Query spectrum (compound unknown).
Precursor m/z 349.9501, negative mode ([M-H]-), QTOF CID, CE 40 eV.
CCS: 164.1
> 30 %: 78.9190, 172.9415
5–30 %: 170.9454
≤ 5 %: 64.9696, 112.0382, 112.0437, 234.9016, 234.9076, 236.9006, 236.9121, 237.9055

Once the [M-H]- adduct is accounted for, M = 349.9501 + 1.0073 = 350.9574 Da.
The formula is C11H11BrFNO4S (-0.7 ppm, RDBE 6).
Annotated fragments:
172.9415 C6H3BrF-, loss of C5H7NO4S
78.9190 Br-, loss of C11H10FNO4S; bromide
Parts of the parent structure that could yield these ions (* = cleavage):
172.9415 *c1cccc(Br)c1F
Structure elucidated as O=C(O)C1CCCN1S(=O)(=O)c1cccc(Br)c1F; its formula is C11H11BrFNO4S.
